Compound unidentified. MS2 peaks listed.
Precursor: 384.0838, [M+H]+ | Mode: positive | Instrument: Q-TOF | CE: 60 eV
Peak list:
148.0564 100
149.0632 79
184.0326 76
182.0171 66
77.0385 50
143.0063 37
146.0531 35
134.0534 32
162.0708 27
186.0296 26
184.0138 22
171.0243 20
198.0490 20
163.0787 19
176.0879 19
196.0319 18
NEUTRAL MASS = 383.0758
PRECURSOR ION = C18H20ClFNO3S+
DIAGNOSTIC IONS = 77.0385 = phenyl
FORMULA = C18H19ClFNO3S
RDBE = 9
NAME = 4-[2-(benzenesulfonyl)ethyl]-2-(3-chloro-4-fluorophenyl)morpholine
SMILES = c1cccc(S(=O)(=O)CCN2CCOC(c3ccc(F)c(Cl)c3)C2)c1
